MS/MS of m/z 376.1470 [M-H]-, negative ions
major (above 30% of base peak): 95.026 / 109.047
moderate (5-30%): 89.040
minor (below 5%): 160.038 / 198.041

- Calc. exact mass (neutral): 377.1540
- What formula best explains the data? C22H20FN3O2
- Hydrogen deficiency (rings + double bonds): 14
- Which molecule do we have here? N-{1-[(3-fluorophenyl)methyl]cyclobutyl}-3-(pyrazin-2-yloxy)benzamide
- Structure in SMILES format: c1cc(Oc2cnccn2)cc(C(=O)NC2(Cc3cccc(F)c3)CCC2)c1
- MS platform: Bruker timsTOF Pro 2
- Collision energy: 60 eV
- Collision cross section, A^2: 194.6
